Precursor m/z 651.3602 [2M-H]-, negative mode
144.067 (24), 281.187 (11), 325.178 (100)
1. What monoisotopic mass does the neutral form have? 326.1842
2. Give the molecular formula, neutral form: C16H26N2O5
3. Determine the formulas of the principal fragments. 325.178 C16H25N2O5-; 281.187 C15H25N2O3-; 144.067 C6H10NO3-
4. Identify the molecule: 2-[4-(1-butanoylpiperidine-3-carbonyl)morpholin-3-yl]acetic acid
5. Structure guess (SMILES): CCCC(=O)N1CCCC(C(=O)N2CCOCC2CC(=O)O)C1
6. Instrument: Bruker timsTOF Pro 2
7. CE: stepped 20/40/60 eV
8. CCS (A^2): 246.8
